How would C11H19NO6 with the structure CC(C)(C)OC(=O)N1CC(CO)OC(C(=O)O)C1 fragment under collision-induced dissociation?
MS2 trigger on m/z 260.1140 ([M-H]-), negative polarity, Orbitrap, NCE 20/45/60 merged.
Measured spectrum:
abundant, 30-100%: m/z 260.1128
less abundant, 5-30%: m/z 41.0028; 41.9980; 43.0184; 160.0606
low abundance, 0-5%: m/z 57.0340; 73.0653; 98.0241; 142.0502
